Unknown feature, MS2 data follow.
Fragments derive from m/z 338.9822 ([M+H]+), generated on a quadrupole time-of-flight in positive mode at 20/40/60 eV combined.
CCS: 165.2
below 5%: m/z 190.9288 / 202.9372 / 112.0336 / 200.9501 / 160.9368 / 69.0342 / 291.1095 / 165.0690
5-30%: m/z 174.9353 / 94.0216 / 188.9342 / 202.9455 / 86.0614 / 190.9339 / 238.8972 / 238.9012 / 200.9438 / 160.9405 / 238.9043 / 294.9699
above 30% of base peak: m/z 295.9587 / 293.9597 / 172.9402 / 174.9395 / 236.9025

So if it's [M+H]+, the molecule itself is 338.9822 - 1.0073 = 337.9749 Da.
The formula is C10H12BrFN2O3S (+3.9 ppm, RDBE 5).
With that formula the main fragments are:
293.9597 C9H10BrFNO2S+, loss of formamide (or NH3 + CO) (CH3NO)
236.9025 C6H3BrFO2S+, loss of C4H10N2O
172.9402 C6H3BrF+, loss of C4H10N2O3S
94.0216 C6H3F+, loss of C4H10BrN2O3S
86.0614 C4H8NO+, loss of C6H5BrFNO2S
Pieces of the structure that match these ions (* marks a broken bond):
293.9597 *C(C)(C)NS(=O)(=O)c1ccc(F)cc1Br
236.9025 *S(=O)(=O)c1ccc(F)cc1Br
172.9402 *c1ccc(F)cc1Br
94.0216 *c1ccc(F)cc1*
Identified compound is 2-(2-bromo-4-fluorobenzenesulfonamido)-2-methylpropanamide; C10H12BrFN2O3S; CC(C)(NS(=O)(=O)c1ccc(F)cc1Br)C(N)=O
